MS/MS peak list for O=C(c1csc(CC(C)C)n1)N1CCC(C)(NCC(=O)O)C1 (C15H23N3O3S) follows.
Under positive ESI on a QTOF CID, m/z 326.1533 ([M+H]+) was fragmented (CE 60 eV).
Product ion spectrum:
mz = [79.0546, 80.0506, 82.0654, 83.9908, 84.0808, 84.9749, 98.0069, 99.0270, 107.0730, 123.0265, 125.0302, 126.0012, 135.0138, 140.0538, 150.0380, 168.0488, 186.0601]
h = [0.04, 0.03, 0.07, 0.09, 0.03, 0.08, 0.02, 0.27, 0.04, 0.03, 0.04, 0.03, 0.02, 0.30, 0.09, 1.00, 0.08]
